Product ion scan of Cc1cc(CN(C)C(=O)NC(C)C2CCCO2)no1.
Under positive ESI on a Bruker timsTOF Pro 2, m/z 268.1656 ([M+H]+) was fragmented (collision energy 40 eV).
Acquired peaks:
{"peaks": [[127.0873, 1000], [84.0445, 405], [96.0447, 386], [99.0802, 135], [81.0690, 24], [153.0661, 21]]}
